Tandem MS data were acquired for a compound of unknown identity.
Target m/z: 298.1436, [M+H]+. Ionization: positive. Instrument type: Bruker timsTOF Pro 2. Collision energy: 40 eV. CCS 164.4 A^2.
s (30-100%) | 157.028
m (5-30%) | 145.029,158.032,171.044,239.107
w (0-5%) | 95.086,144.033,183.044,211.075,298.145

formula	C13H20ClN5O
groups	amide; aniline nitrogen; piperidine; pyrimidine; aryl chloride
smiles	C1CN(c2ncnc(N)c2Cl)CCC1C(C)NC(C)=O
